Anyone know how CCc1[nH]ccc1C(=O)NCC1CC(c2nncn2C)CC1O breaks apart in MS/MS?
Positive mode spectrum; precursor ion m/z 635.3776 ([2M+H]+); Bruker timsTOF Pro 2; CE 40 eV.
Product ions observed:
abundant (above 30% of base peak)	197.1408 [C9H17N4O+] 318.1928 [C16H24N5O2+]
less abundant (5-30%)	122.0608 [C7H8NO+] 179.1296 [C9H15N4+] 300.1829 [C16H22N5O+]
low abundance (below 5%)	223.1196 [C10H15N4O2+]
